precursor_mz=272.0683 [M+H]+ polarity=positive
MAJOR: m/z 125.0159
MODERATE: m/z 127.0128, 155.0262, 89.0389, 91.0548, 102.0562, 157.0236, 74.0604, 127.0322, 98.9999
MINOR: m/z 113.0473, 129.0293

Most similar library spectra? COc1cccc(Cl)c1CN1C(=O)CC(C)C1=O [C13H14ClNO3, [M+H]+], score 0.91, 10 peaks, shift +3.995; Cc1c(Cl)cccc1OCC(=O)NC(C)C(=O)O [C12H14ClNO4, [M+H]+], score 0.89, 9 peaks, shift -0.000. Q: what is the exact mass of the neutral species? 271.0611. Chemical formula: C12H14ClNO4. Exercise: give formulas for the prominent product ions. 155.0262 C8H8ClO+, 125.0159 C7H6Cl+, 89.0389 C7H5+. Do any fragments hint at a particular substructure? 125.0159 = chlorobenzyl. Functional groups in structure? carboxylic acid; amide; benzene ring; aryl chloride. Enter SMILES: Cc1cc(Cl)ccc1OCC(=O)N(C)CC(=O)O. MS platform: Bruker timsTOF Pro 2. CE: 40 eV. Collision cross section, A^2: 163.0.
